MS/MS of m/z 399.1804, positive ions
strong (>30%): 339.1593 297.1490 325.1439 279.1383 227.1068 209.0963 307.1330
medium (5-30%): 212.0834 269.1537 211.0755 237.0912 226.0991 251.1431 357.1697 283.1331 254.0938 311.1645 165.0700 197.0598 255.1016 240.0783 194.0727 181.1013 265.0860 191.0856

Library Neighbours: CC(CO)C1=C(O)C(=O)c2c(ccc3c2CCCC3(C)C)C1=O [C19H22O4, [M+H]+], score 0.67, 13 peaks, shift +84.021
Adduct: [M+H-H2O]+
Candidate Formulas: C23H28O7 (+0.4 ppm), C22H26F2N4S (-2.2 ppm), C9H25F5N10OS (-4.0 ppm), C16H25FN6O6 (+4.2 ppm); 68 CHNOPSFCl formulas within 5 ppm
Formula: C23H28O7
Neutral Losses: C2H4O2 (acetic acid) to 339.1593
Class: Lipids and lipid-like molecules > Steroids and steroid derivatives
Groups: ester; ketone; phenol; alcohol; methoxy; benzene ring
Smiles: COC(=O)C1(C)C(=O)C=CC2(C)c3c(O)cc(C(C)C)cc3C(O)C(OC(C)=O)C12
Reported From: Leonurus sibiricus, Chaiturus marrubiastrum
Instrument: Orbitrap ID-X, MSn scans merged into one pseudo-MS2
Collision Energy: merged NCE 15/20/40/60
